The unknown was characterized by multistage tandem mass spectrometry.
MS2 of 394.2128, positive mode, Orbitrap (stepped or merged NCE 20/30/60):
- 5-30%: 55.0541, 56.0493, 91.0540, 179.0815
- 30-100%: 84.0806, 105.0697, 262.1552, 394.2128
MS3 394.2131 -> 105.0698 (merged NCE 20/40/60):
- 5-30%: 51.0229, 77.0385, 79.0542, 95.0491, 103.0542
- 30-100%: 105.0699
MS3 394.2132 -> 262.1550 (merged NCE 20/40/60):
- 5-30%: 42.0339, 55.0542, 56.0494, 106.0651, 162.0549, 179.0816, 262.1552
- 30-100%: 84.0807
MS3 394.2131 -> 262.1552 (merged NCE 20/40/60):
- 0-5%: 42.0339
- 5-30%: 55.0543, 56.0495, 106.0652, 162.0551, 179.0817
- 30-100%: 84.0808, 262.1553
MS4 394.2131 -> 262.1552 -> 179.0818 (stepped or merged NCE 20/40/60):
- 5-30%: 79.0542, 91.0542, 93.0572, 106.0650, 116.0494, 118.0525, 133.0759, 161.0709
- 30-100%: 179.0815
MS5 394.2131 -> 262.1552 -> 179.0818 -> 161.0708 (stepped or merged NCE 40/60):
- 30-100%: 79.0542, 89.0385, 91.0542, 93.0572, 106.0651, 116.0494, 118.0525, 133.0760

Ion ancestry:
C23H28N3O3+ -(C15H19N3O3)-> C8H9+
C23H28N3O3+ -(C9H8O)-> C14H20N3O2+ -(C5H9N)-> C9H11N2O2+ -(H2O)-> C9H9N2O+
Precursor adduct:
[M+H]+
From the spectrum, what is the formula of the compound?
C23H27N3O3
Any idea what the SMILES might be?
C(=O)(NC1CCN(C(=O)CCc2ccccc2)CC1)c1cc(C2CC2)[nH]c(=O)c1
